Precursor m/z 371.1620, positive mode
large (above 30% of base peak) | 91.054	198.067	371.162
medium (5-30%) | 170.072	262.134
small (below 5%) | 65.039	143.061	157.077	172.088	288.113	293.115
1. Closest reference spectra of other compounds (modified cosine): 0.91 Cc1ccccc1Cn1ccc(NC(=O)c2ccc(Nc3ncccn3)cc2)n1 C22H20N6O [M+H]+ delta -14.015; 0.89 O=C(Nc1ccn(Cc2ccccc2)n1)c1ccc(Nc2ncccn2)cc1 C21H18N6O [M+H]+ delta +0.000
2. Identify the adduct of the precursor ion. [M+H]+
3. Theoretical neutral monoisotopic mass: 370.1542
4. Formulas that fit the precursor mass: C15H23ClF4N4 (0.0 ppm), C21H18N6O (+1.4 ppm), C18H19FN6O2 (-1.7 ppm), C17H24ClFN4O2 (-6.6 ppm), C13H24F6N2OS (+9.1 ppm); 86 CHNOPSFCl formulas within 10 ppm
5. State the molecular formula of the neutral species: C21H18N6O
6. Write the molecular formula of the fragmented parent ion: C21H19N6O+
7. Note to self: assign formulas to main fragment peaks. 198.067 C11H8N3O+; 172.088 C10H10N3+; 170.072 C10H8N3+; 91.054 C7H7+
8. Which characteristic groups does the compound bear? amide, aniline nitrogen, benzene ring, pyrazole, pyrimidine
9. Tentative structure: O=C(Nc1cnn(Cc2ccccc2)c1)c1ccc(Nc2ncccn2)cc1
10. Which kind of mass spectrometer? Bruker timsTOF Pro 2
11. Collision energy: 20/40/60 eV combined
12. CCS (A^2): 202.4
